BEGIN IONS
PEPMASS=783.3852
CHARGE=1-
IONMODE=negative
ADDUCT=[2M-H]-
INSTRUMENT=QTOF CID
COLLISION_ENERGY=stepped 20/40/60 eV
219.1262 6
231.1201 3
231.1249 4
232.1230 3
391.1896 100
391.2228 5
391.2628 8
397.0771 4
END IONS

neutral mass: 392.1961
formula: C21H24N6O2
precursor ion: C42H47N12O4-
fragments: 391.1896 C21H23N6O2-, 231.1249 C12H15N4O-, 219.1262 C11H15N4O-
smiles: Cc1ccccc1-c1noc(CN2CCN(C(=O)c3cc(C4CC4)[nH]n3)CC2)n1
